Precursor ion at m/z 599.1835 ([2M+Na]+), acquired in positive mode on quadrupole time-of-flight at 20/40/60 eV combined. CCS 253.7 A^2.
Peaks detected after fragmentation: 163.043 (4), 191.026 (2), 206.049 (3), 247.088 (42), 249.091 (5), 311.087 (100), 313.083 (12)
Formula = C12H20N2O2S2
Fragments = 247.088 C11H16N2NaOS+
Name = 2-tert-butyl-N-(2-methanesulfinylpropyl)-1,3-thiazole-4-carboxamide
Smiles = CC(CNC(=O)c1csc(C(C)(C)C)n1)S(C)=O
